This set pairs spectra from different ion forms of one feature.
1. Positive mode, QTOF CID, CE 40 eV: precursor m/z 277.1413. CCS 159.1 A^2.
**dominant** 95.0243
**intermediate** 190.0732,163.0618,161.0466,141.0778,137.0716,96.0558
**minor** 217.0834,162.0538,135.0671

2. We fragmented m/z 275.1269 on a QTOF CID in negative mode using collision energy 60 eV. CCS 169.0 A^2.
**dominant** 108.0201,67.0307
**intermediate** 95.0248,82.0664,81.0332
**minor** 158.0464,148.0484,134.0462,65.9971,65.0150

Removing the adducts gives 276.1340 from 277.1413 as [M+H]+, 276.1342 from 275.1269 as [M-H]-.
FORMULA: C12H16N6O2
FRAGMENTS: from the [M+H]+ precursor, 190.0732 C8H8N5O+, 141.0778 C5H9N4O+, 137.0716 C7H9N2O+, 96.0558 C4H6N3+, 95.0243 C4H3N2O+
SMILES: CC(C)n1nccc1C(=O)Nc1cnn(CC(N)=O)c1
